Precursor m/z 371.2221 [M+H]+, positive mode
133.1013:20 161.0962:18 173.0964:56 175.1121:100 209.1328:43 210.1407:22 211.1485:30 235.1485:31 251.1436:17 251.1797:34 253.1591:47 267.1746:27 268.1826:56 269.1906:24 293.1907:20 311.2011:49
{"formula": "C23H30O4", "rdbe": "9", "smiles": "CC(=O)OC1(C(C)=O)CCC2C3C=C(C)C4=CC(=O)CCC4C3CCC21C", "name": "Nomegestrol acetate", "instrument": "Orbitrap ID-X", "collision_energy": "NCE 30"}
